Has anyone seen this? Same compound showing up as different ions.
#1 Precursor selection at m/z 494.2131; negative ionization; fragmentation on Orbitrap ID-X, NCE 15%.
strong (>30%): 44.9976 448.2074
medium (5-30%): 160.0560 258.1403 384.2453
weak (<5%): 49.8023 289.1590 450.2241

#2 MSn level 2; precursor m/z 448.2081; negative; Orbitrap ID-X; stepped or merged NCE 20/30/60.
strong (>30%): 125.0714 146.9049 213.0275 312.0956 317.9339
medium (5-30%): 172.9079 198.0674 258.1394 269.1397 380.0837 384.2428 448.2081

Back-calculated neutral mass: 449.2149 from 494.2131 as [M+HCOO]-; 449.2154 from 448.2081 as [M-H]-.
FORMULA: C23H32FN3O3S
FRAGMENTS: from the [M+HCOO]- precursor, 448.2074 C23H31FN3O3S-; 384.2453 C23H31FN3O-; 258.1403 C15H17FN3-
NAME: 1-{4-[5-(4-FLUOROPHENYL)-4-METHYL-1,1-DIOXIDO-3-ISOTHIAZOLYL]-1,4-DIAZEPAN-1-YL}-2-PROPYL-1-PENTANONE
SMILES: CCCC(CCC)C(=O)N1CCCN(C2=NS(=O)(=O)C(c3ccc(F)cc3)=C2C)CC1
